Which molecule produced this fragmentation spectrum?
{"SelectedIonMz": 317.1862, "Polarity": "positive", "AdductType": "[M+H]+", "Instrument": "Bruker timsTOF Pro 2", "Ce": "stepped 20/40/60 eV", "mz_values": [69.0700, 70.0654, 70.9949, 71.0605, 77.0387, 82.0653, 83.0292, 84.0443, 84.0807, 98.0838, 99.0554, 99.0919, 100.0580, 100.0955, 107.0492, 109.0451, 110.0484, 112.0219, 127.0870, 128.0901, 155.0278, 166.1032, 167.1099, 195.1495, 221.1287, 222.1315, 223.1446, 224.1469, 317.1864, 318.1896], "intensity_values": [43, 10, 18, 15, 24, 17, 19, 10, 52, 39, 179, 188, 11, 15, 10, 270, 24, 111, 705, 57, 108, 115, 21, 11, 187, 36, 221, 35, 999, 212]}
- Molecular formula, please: C18H24N2O3
- Which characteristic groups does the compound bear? amide; carbamate; benzene ring
- Structure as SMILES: O=C(CCC1CC1)N1CCCN(C(=O)Oc2ccccc2)CC1
